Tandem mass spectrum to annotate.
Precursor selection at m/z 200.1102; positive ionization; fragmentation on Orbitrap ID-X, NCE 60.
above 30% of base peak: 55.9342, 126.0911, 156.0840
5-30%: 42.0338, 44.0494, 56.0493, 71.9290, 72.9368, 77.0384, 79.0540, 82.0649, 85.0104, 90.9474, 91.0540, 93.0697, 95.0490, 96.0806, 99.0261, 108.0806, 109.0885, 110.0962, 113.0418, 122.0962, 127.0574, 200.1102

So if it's [M+H]+, the molecule itself is 200.1102 - 1.0073 = 199.1029 Da.
Candidates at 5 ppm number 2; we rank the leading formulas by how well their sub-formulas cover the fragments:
C10H17NOS -0.8 ppm, 84%
C7H15F2NO3 +4.6 ppm, 5%
Under C10H17NOS, m/z 122.0962 reads as C8H12N+; under C7H15F2NO3 it has no valid formula.
Given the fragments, C10H17NOS is the most plausible formula (-0.8 ppm; RDBE 3).
Identify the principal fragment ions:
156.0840 C8H14NS+, loss of C2H4O
126.0911 C7H12NO+, loss of C3H6S
109.0885 C7H11N+, loss of C3H7OS
93.0697 C7H9+, loss of C3H9NOS
82.0649 C5H8N+, loss of C5H10OS
79.0540 C6H7+, loss of C4H11NOS
44.0494 C2H6N+, loss of C8H12OS
Substructures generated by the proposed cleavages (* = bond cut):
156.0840 *SCC1(*)CN2CCC1CC2
126.0911 *OC1(*)CN2CCC1CC2
109.0885 *C1(*)CN2CCC1CC2
82.0649 *C1CCN(*)CC1
So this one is Cevimeline, C10H17NOS, with SMILES C1CN2CCC1C1(CSC(C)O1)C2.
